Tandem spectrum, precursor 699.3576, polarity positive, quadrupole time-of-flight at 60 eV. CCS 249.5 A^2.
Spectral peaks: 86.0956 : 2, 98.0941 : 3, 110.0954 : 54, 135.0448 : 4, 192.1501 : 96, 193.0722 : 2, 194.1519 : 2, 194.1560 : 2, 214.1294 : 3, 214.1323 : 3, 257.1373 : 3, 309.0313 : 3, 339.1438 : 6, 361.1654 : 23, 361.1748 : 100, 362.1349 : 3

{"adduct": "[2M+Na]+", "formula": "C18H22N6O", "groups": "tertiary amine, pyridine, piperidine, pyrazole", "smiles": "Cc1cnn(CC2CCCCN2Cc2nc(-c3ccccn3)no2)c1"}
